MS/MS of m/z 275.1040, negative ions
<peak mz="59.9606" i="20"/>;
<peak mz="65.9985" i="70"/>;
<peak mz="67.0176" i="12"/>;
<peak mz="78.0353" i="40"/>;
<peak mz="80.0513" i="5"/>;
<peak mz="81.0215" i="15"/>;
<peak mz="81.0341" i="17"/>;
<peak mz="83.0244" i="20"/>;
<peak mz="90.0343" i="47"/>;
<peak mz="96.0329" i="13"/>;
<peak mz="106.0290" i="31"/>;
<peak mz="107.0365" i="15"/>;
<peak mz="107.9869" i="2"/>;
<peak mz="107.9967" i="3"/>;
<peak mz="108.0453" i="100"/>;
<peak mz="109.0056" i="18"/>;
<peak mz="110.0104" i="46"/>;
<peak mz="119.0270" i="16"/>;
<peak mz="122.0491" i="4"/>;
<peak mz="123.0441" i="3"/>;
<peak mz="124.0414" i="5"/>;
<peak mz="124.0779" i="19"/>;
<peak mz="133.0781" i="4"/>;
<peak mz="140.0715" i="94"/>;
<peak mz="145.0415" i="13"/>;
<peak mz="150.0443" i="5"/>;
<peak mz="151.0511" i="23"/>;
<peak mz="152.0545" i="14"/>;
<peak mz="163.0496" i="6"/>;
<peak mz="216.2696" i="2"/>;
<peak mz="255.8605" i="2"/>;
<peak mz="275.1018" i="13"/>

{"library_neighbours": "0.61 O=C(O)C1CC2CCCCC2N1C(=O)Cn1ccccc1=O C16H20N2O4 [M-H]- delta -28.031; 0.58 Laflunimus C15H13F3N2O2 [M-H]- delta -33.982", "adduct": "[M-H]-", "candidate_formulas": "C14H16N2O4 (+1.0 ppm), C11H17FN2O5 (-3.2 ppm), C17H15F3 (-4.7 ppm), C12H21O5P (-5.0 ppm); 24 CHNOPSFCl formulas within 10 ppm", "formula": "C14H16N2O4", "fragments": "151.0511 C7H7N2O2-; 140.0715 C7H10NO2-; 108.0453 C6H6NO-; 106.0290 C6H4NO-; 90.0343 C6H4N-; 83.0244 C3H3N2O-; 78.0353 C5H4N-; 65.9985 C3NO-", "groups": "carboxylic acid, amide", "smiles": "C1(c2ocnc2C(=O)NC2CC(C(=O)O)C3CC23)CC1", "instrument": "Bruker timsTOF Pro 2", "collision_energy": "60 eV", "ccs": "163.3"}
